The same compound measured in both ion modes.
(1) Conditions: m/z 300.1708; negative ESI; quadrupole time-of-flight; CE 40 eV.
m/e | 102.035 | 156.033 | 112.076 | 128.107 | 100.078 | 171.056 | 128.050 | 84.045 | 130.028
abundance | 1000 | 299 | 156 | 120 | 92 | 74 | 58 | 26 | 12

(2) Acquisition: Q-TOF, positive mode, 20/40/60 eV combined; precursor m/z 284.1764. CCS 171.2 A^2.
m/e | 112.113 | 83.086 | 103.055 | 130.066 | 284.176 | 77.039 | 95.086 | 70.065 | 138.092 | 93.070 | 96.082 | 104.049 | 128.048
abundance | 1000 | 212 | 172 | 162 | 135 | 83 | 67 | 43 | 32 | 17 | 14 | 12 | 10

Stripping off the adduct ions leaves 301.1781 from 300.1708 as [M-H]-, 301.1797 from 284.1764 as [M+H-H2O]+.
formula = C17H23N3O2
fragments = from the [M+H-H2O]+ precursor, 130.066 C9H8N+; 112.113 C7H14N+; 103.055 C8H7+; 83.086 C6H11+; 77.039 C6H5+
smiles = CC(NC(=O)N1CCCC(C)(O)CC1)c1cccc(C#N)c1
